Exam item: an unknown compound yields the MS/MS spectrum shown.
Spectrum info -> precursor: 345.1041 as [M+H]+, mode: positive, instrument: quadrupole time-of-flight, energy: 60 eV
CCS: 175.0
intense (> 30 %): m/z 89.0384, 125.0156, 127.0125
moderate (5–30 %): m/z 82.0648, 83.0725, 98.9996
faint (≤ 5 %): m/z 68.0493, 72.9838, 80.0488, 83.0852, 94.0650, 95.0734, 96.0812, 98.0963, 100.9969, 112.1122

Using [M+H]+, the arithmetic 345.1041 - 1.0073 gives 344.0968 Da for M.
Candidates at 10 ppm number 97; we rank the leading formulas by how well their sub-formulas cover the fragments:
C16H16F4N2S -0.6 ppm, 100%
C18H14F2N2O3 -1.2 ppm, 100%
C15H21ClN2O3S +2.0 ppm, 100%
Both C15H21ClN2O3S and C16H16F4N2S annotate the same product ions, yet the formula is C15H21ClN2O3S (+2.0 ppm, RDBE 6).
Given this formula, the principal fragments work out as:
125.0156 C7H6Cl+, loss of C8H16N2O3S; chlorobenzyl
112.1122 C7H14N+, loss of C8H8ClNO3S
96.0812 C6H10N+, loss of C9H12ClNO3S
94.0650 C6H8N+, loss of C9H14ClNO3S
89.0384 C7H5+, loss of C8H17ClN2O3S
83.0725 C5H9N+, loss of C10H13ClNO3S
82.0648 C5H8N+, loss of C10H14ClNO3S
68.0493 C4H6N+, loss of C11H16ClNO3S
Here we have 2-[1-(4-chloro-2-methylbenzenesulfonyl)azepan-4-yl]acetamide, C15H21ClN2O3S, whose SMILES is Cc1cc(Cl)ccc1S(=O)(=O)N1CCCC(CC(N)=O)CC1.
